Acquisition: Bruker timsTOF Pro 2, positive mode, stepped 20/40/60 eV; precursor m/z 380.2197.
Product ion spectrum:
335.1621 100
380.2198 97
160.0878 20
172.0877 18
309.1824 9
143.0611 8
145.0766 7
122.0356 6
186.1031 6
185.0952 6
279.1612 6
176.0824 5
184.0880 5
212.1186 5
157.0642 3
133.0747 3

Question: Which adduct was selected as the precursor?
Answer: [M+H]+
Question: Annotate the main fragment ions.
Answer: 335.1621 C18H19N6O+; 309.1824 C17H21N6+; 172.0877 C10H10N3+; 160.0878 C9H10N3+; 143.0611 C9H7N2+
Question: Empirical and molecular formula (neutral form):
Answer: C20H25N7O
Question: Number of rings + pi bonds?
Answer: 12
Question: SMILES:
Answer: CCNC(=O)Nc1c[nH]nc1C1CCCN(c2ncnc3ccc(C)cc23)C1
